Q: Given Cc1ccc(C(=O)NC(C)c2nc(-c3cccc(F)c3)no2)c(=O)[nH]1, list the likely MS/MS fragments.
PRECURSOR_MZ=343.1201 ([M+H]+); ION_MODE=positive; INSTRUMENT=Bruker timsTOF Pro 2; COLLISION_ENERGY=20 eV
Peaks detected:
mz = { 136.040,179.082,343.120 };
rel = { 100,14,12 };
label = ["C7H6NO2+","","C17H16FN4O3+"]
CCS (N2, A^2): 180.8
